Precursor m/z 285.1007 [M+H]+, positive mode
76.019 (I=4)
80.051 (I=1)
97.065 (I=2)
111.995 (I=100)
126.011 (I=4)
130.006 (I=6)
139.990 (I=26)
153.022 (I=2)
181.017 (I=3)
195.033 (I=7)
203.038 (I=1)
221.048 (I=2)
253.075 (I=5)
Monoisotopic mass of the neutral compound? 284.0928. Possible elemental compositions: C13H17ClN2O3 (+2.3 ppm), C11H14ClFN6 (-6.4 ppm), C13H17ClF4 (-7.3 ppm), C14H12N4O3 (+8.7 ppm), C10H17FO8 (+9.4 ppm); 32 CHNOPSFCl formulas within 10 ppm. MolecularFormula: C13H17ClN2O3. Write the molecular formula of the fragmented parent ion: C13H18ClN2O3+. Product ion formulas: 253.075 C12H14ClN2O2+; 195.033 C9H8ClN2O+; 181.017 C8H6ClN2O+; 139.990 C6H3ClNO+; 111.995 C5H3ClN+; 76.019 C5H2N+. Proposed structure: COC1CC(COC)N(C(=O)c2ccc(Cl)cn2)C1. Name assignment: 5-chloro-2-[(2S,4R)-4-methoxy-2-(methoxymethyl)pyrrolidine-1-carbonyl]pyridine. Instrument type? Bruker timsTOF Pro 2. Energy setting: 40 eV. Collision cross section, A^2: 160.4.
